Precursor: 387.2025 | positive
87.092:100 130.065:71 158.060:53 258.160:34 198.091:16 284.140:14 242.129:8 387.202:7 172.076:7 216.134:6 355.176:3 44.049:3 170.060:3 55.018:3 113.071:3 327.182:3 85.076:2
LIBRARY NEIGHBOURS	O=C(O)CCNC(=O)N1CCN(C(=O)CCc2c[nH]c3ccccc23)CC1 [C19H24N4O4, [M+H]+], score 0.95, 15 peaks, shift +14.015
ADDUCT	[M+H]+
FORMULA	C20H26N4O4
FRAGMENTS	284.140 C16H18N3O2+; 258.160 C15H20N3O+; 198.091 C13H12NO+; 130.065 C9H8N+; 87.092 C4H11N2+
SMILES	COC(=O)C(C)NC(=O)N1CCN(C(=O)CCc2c[nH]c3ccccc23)CC1
INSTRUMENT	Orbitrap ID-X
COLLISION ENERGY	stepped or merged NCE 20/30/60
